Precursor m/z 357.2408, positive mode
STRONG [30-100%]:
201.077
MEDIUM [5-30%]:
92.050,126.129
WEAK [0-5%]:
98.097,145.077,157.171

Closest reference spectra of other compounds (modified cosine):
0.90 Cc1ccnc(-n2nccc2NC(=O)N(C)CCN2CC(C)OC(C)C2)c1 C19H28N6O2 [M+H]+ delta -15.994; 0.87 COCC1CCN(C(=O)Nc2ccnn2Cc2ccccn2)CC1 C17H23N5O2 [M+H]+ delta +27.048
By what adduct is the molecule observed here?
[M+H]+
Formulas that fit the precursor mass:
C17H33N4O2P (-1.7 ppm), C19H28N6O (+3.0 ppm), C24H30F2 (+5.5 ppm), C16H34F2N2O2S (+7.3 ppm); 26 CHNOPSFCl formulas within 10 ppm
Formula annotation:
C19H28N6O
Putative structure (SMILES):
Cc1ccnc(-n2nccc2NC(=O)N(C)CCC2CCCCN2C)c1
Instrument:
Bruker timsTOF Pro 2
Which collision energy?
40 eV
CCS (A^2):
189.3
